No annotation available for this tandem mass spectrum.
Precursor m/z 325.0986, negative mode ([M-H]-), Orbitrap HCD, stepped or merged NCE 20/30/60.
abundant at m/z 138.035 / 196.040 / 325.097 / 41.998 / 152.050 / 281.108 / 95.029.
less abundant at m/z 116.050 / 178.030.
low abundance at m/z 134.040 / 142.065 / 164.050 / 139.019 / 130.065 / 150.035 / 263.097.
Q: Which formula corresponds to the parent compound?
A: C18H15FN2O3
Q: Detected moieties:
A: carboxylic acid; amide; benzene ring; indole; aryl fluoride
Q: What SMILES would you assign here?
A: O=C(NC(Cc1c[nH]c2ccccc12)C(=O)O)c1ccc(F)cc1
